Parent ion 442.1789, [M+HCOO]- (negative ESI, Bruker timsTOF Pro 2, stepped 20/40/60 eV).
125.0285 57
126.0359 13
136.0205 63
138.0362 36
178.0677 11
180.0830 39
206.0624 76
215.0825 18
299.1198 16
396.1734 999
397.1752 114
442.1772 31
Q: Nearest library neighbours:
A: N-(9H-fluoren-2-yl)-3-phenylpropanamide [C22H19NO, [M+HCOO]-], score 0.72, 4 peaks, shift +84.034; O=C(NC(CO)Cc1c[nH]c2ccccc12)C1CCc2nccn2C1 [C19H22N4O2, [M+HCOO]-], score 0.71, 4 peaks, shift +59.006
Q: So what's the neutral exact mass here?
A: 397.1802
Q: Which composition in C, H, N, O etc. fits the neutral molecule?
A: C22H24FN3O3
Q: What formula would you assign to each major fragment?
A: 396.1734 C22H23FN3O3-, 206.0624 C11H9FNO2-, 180.0830 C10H11FNO-, 138.0362 C7H5FNO-, 136.0205 C7H3FNO-, 125.0285 C6H4FNO-
Q: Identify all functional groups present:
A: amide; aniline nitrogen; benzene ring; aryl fluoride
Q: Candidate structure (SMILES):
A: N1(CC(=O)NCc2cccc(C(=O)NC3CC3)c2)CC(C)Oc2c(F)cccc21
Q: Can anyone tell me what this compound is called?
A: N-cyclopropyl-3-{[2-(8-fluoro-2-methyl-3,4-dihydro-2H-1,4-benzoxazin-4-yl)acetamido]methyl}benzamide
